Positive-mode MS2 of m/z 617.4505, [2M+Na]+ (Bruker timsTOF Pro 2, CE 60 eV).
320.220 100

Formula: C17H31NO3. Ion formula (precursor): C34H62N2NaO6+.
